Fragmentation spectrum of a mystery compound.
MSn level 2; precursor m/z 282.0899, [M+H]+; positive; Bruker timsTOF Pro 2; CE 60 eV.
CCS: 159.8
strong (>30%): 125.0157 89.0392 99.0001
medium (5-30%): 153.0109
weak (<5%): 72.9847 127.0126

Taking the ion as [M+H]+, the neutral mass is 282.0899 - 1.0073 = 281.0826 Da.
formula_candidates=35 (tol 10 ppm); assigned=C14H16ClNO3; error=+2.7 ppm; rdbe=7
Working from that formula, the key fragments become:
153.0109 C8H6ClO+, loss of C6H11NO2
125.0157 C7H6Cl+, loss of C7H11NO3; chlorobenzyl
89.0392 C7H5+, loss of C7H12ClNO3
Which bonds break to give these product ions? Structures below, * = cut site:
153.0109 *C(=O)c1cccc(C)c1Cl
125.0157 *c1cccc(C)c1Cl
89.0392 *c1cccc(C)c1*
Top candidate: 2-[1-(2-chloro-3-methylphenyl)-N-(cyclopropylmethyl)formamido]acetic acid, C14H16ClNO3, SMILES Cc1cccc(C(=O)N(CC(=O)O)CC2CC2)c1Cl
